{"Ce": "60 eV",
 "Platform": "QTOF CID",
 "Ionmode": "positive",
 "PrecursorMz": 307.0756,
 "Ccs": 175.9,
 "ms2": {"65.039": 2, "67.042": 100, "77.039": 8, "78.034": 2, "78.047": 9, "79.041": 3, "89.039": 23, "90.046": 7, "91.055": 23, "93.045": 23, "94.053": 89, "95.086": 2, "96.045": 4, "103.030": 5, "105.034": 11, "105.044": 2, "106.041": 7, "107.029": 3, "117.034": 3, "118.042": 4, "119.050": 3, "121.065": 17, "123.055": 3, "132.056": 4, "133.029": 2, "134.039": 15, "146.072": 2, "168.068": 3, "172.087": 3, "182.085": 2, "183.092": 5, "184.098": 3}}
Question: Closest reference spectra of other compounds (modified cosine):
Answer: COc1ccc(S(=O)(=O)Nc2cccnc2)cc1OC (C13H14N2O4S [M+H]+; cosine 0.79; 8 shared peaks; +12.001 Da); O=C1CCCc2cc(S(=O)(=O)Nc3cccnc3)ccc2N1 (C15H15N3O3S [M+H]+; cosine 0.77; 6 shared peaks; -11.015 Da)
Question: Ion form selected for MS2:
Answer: [M+H]+
Question: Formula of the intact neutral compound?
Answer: C14H14N2O4S
Question: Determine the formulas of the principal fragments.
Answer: 121.065 C8H9O+; 94.053 C5H6N2+; 93.045 C5H5N2+; 91.055 C7H7+; 89.039 C7H5+
Question: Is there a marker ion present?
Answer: 105.034 = benzoyl; 77.039 = phenyl
Question: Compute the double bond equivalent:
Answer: 9
Question: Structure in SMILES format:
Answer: COC(=O)c1ccc(S(=O)(=O)Nc2ccncc2)c(C)c1
